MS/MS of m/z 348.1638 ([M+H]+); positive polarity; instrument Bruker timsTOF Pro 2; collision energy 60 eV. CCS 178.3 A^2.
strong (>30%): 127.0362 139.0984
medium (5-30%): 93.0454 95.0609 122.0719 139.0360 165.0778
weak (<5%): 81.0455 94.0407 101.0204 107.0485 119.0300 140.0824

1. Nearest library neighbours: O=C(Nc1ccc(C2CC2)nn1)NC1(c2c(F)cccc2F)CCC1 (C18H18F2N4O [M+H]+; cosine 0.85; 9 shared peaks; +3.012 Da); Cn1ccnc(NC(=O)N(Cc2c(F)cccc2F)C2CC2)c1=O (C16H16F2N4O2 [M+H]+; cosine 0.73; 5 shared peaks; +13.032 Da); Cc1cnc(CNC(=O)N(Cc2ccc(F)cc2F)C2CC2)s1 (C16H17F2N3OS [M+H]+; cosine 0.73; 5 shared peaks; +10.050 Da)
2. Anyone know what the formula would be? C17H19F2N5O
3. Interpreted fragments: 165.0778 C7H9N4O+; 139.0360 C8H5F2+; 127.0362 C7H5F2+; 95.0609 C5H7N2+
4. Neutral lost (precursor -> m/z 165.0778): C10H11F2N
5. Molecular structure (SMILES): CN(C)c1ccnc(NC(=O)NC2(c3c(F)cccc3F)CCC2)n1
6. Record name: 3-[1-(2,6-difluorophenyl)cyclobutyl]-1-[4-(dimethylamino)pyrimidin-2-yl]urea
